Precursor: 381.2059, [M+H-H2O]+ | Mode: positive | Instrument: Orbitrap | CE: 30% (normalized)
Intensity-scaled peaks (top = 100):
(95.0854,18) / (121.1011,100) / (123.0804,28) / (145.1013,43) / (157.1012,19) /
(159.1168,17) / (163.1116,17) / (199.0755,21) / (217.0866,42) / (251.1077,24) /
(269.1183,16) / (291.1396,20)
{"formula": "C24H30O5", "groups": "carboxylic acid; alcohol; benzene ring; alkyne", "smiles": "CC#CCC(C)C(O)C=CC1C(O)CC2Oc3c(CCCC(=O)O)cccc3C21", "name": "beraprost"}
